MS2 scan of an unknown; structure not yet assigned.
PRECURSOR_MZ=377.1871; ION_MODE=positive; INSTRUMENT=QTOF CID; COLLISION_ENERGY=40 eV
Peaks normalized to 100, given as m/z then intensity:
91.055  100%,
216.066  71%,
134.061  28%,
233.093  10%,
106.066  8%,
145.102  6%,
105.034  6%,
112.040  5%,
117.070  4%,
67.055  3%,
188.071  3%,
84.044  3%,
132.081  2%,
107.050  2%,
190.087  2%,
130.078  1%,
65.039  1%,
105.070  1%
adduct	[M+H]+
neutral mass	376.1787
precursor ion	C23H25N2O3+
fragments	233.093 C12H13N2O3+; 216.066 C12H10NO3+; 134.061 C8H8NO+; 106.066 C7H8N+; 91.055 C7H7+
diagnostic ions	105.034 = benzoyl, 91.055 = benzyl/tropylium
formula	C23H24N2O3
rdbe	13
groups	amide; imide; benzene ring
smiles	O=C(NCC1(c2ccccc2)CCC1)c1ccc(CN2C(=O)CCC2=O)cc1
